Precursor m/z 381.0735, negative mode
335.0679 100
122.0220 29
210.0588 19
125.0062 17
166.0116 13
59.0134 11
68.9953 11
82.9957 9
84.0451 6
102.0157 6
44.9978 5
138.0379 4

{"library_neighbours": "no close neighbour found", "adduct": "[M+HCOO]-", "formula": "C13H15F3N2O3S", "precursor_ion": "C14H16F3N2O5S-", "fragments": "335.0679 C13H14F3N2O3S-; 125.0062 C6H5OS-; 122.0220 C4H3F3N-", "neutral_losses": "CH2O2 (formic acid from the adduct) to 335.0679", "smiles": "O=C(CC(=O)N1CCOC(c2cccs2)C1)NCC(F)(F)F", "name": "3-oxo-3-[2-(thiophen-2-yl)morpholin-4-yl]-N-(2,2,2-trifluoroethyl)propanamide", "instrument": "Orbitrap ID-X", "collision_energy": "NCE 15/20/60 merged"}
